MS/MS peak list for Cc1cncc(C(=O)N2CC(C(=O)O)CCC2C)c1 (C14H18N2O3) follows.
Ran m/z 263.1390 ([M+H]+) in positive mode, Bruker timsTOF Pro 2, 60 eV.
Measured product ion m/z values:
65.039	11	C5H5+
67.055	10	C5H7+
70.066	4	C4H8N+
77.039	9	C6H5+
78.035	17	C5H4N+
79.055	10	C6H7+
81.070	8	C6H9+
82.030	3	C4H4NO+
92.050	68	C6H6N+
93.058	90	C6H7N+
94.066	100	C6H8N+
96.082	5	C6H10N+
106.066	3	C7H8N+
119.061	3	C7H7N2+
120.045	4	C7H6NO+
121.077	8	C7H9N2+
122.061	53	C7H8NO+
131.063	4	C8H7N2+
134.060	3	C8H8NO+
149.071	11	C8H9N2O+
CCS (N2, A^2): 163.4
